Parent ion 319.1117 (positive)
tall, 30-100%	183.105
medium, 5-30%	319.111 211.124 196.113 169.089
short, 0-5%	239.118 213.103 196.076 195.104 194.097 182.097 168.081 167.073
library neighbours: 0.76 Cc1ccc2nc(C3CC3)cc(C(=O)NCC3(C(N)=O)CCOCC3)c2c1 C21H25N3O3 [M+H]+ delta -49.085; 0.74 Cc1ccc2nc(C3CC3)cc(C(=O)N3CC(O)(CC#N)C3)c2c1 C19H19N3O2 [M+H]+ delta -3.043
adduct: [M+H]+
formula: C16H18N2O3S
precursor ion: C16H19N2O3S+
fragments: 211.124 C14H15N2+; 168.081 C12H10N+
smiles: c12ccccc1c(C(=O)NCCS(C)(=O)=O)cc(C1CC1)n2
instrument: Bruker timsTOF Pro 2
collision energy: 40 eV
ccs: 173.1
